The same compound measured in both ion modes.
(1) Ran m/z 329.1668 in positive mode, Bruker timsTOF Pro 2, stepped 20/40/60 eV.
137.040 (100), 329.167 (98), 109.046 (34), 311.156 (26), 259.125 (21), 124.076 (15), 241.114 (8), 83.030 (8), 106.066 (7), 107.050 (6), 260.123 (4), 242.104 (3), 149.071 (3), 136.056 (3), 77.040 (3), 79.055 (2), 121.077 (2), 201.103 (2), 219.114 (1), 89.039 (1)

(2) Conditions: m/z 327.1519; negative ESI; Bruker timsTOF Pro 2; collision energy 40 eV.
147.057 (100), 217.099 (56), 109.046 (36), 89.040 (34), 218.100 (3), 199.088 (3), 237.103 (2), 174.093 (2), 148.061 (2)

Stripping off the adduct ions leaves 328.1595 from 329.1668 as [M+H]+; 328.1592 from 327.1519 as [M-H]-.
Molecular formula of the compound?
C19H21FN2O2
Assign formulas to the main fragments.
from the [M+H]+ precursor, 311.156 C19H20FN2O+, 259.125 C15H16FN2O+, 241.114 C15H14FN2+, 137.040 C8H6FO+, 109.046 C7H6F+
Structure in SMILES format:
CCCC(=O)Nc1cccc(NC(=O)c2cccc(C)c2F)c1C
